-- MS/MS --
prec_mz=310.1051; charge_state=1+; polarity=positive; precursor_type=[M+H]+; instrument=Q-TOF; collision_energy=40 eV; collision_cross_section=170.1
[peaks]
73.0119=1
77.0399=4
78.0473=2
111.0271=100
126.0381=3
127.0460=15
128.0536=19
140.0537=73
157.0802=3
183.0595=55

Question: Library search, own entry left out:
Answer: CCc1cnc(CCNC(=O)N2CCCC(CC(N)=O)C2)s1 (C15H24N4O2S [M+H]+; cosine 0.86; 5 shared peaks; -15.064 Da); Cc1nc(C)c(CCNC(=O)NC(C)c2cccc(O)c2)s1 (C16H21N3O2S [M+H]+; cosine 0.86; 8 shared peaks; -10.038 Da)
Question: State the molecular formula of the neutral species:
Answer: C14H19N3OS2
Question: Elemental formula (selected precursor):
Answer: C14H20N3OS2+
Question: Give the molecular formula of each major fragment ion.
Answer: 183.0595 C8H11N2OS+; 140.0537 C7H10NS+; 111.0271 C6H7S+
Question: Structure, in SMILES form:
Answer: Cc1ccc(CNC(=O)NCC(C)c2nc(C)cs2)s1
